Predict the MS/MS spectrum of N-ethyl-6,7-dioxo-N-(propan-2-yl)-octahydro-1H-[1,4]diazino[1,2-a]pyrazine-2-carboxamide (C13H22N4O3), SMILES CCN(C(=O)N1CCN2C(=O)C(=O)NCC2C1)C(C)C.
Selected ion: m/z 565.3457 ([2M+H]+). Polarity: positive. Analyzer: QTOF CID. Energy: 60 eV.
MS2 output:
Abundant, > 30 %: m/z 168.0771 [C7H10N3O2+], 170.0926 [C7H12N3O2+], 241.1306 [C10H17N4O3+]
Less abundant, 5–30 %: m/z 114.0920 [C6H12NO+], 139.0489 [C6H7N2O2+], 139.0531, 140.0830 [C6H10N3O+], 142.0985 [C6H12N3O+]
Low abundance, ≤ 5 %: m/z 72.0428 [C3H6NO+], 111.0578
CCS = 235.4
